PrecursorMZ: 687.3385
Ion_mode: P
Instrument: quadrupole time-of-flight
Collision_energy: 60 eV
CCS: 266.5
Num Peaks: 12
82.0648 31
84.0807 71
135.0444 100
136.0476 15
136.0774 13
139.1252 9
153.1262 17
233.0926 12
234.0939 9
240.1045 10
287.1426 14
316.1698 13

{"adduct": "[2M+H]+", "neutral_mass": "343.1644", "formula": "C17H21N5O3", "precursor_ion": "C34H43N10O6+", "diagnostic_ions": "84.0807 = tetrahydropyridinium (piperidine type)", "smiles": "Cc1c(C(=O)NCc2cccc3c2OCO3)nnn1C1CCNCC1"}
